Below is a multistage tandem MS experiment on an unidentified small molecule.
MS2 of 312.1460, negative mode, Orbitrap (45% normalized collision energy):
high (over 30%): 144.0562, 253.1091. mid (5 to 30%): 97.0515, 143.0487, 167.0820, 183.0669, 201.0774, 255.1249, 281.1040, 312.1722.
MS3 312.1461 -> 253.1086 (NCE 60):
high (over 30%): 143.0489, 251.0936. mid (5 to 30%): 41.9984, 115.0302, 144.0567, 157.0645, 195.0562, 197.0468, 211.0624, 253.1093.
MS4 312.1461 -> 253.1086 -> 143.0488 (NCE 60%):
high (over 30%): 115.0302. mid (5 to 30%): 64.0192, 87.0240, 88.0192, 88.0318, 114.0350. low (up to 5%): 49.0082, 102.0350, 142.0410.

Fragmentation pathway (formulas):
C16H18N5O2- -(C2H5NO)-> C14H13N4O- -(C6H8NO)-> C8H5N3-
Question: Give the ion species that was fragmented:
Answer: [M-H]-
Question: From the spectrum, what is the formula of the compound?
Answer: C16H19N5O2
Question: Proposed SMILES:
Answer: CNC(=O)C1CCCCN1C(=O)c1cccc(-c2ncn[nH]2)c1
